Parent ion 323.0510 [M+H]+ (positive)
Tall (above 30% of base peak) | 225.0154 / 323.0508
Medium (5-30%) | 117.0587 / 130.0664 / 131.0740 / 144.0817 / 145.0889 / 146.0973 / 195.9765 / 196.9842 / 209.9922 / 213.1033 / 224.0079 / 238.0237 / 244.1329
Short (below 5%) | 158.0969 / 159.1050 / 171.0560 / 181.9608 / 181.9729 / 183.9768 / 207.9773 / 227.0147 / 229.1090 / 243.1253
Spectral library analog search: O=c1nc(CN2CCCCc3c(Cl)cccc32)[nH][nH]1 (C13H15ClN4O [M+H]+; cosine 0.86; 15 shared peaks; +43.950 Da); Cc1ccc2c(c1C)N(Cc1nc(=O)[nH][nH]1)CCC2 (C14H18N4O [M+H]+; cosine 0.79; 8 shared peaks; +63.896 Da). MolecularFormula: C13H15BrN4O. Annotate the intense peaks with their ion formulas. 244.1329 C13H16N4O+; 238.0237 C11H13BrN+; 225.0154 C10H12BrN+; 224.0079 C10H11BrN+; 209.9922 C9H9BrN+; 196.9842 C8H8BrN+; 146.0973 C10H12N+; 144.0817 C10H10N+. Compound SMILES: O=c1nc(CN2CCCCc3cc(Br)ccc32)[nH][nH]1. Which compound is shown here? 5-[(7-bromo-2,3,4,5-tetrahydro-1H-1-benzazepin-1-yl)methyl]-2,3-dihydro-1H-1,2,4-triazol-3-one. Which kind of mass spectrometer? Bruker timsTOF Pro 2. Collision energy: stepped 20/40/60 eV. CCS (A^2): 165.5.
